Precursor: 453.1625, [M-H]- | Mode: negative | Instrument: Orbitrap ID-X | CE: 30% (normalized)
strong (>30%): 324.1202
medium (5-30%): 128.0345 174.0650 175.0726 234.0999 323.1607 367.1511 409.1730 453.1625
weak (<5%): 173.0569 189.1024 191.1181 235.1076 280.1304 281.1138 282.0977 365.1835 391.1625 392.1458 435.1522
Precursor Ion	C20H21N8O5-
Fragments	409.1730 C19H21N8O3-, 392.1458 C19H18N7O3-, 128.0345 C5H6NO3-
Formula	C20H22N8O5
Class	Organic acids and derivatives > Carboxylic acids and derivatives > Amino acids, peptides, and analogues
Name	methotrexate
Smiles	CN(Cc1cnc2nc(N)nc(N)c2n1)c1ccc(C(=O)NC(CCC(=O)O)C(=O)O)cc1
